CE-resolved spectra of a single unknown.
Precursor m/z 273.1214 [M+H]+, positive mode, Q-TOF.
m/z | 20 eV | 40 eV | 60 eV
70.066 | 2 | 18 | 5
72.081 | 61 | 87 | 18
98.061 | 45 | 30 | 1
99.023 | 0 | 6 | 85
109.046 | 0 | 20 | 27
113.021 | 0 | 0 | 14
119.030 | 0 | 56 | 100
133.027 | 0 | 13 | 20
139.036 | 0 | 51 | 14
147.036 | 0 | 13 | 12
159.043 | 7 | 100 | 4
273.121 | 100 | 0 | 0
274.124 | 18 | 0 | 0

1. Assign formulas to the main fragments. 159.043 C8H6F3+, 133.027 C6H4F3+, 98.061 C5H8NO+, 72.081 C4H10N+, 70.066 C4H8N+
2. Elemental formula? C13H15F3N2O
3. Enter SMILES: C=CCN(C)C(=O)NCCc1cc(F)c(F)c(F)c1
